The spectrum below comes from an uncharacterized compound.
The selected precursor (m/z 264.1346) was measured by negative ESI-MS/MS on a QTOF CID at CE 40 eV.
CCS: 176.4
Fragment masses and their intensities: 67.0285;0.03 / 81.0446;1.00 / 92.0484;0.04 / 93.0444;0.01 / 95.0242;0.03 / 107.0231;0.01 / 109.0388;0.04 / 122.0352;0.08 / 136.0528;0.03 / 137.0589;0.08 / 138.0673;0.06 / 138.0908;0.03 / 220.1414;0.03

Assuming [M-H]-, subtracting the adduct gives 264.1346 + 1.0073 = 265.1419 Da for the neutral.
Elemental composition C13H19N3O3 (-2.9 ppm, RDBE 6), picked from 11 formulas within 10 ppm.
Diagnostic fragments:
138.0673 C6H8N3O-, loss of C7H10O2
137.0589 C8H9O2-, loss of C5H9N3O
122.0352 C5H4N3O-, loss of C8H14O2
109.0388 C5H5N2O-, loss of C8H13NO2
81.0446 C4H5N2-, loss of C9H13NO3
Fragment-to-structure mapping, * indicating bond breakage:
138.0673 *CN(*)C(=O)c1cncn1C
122.0352 *N(*)C(=O)c1cncn1C
109.0388 *C(=O)c1cncn1C
81.0446 *c1cncn1C
The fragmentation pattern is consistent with Cn1cncc1C(=O)N(CC(=O)O)C1CCCCC1, formula C13H19N3O3.
